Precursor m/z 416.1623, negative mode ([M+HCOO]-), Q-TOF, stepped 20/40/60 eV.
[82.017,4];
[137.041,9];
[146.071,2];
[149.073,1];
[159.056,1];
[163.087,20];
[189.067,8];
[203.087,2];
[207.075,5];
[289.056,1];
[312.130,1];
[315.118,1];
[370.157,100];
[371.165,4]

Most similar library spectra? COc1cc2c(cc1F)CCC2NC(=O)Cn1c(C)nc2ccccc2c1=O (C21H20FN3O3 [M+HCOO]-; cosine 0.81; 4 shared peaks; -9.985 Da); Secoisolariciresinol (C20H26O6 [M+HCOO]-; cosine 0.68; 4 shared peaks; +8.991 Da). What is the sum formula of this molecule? C20H22FN3O3. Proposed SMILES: O=C(Cn1cnc(C2CCC2)cc1=O)N1CCOC(c2ccc(F)cc2)C1. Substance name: 6-cyclobutyl-3-{2-[2-(4-fluorophenyl)morpholin-4-yl]-2-oxoethyl}-3,4-dihydropyrimidin-4-one.
